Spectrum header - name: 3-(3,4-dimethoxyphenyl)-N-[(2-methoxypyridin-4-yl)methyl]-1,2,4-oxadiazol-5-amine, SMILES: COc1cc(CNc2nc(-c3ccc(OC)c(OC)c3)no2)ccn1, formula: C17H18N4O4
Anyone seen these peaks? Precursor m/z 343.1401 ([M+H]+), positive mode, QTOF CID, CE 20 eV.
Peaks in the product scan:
> 343.141 (1.00) = C17H19N4O4+
> 165.066 (0.59) = C8H9N2O2+
> 179.083 (0.26) = C9H11N2O2+
> 137.073 (0.13) = C7H9N2O+
> 300.136 (0.05)
> 123.067 (0.03)
> 328.119 (0.03) = C16H16N4O4+
> 233.101 (0.03)
> 204.098 (0.02)
> 138.069 (0.02)
> 121.024 (0.02)
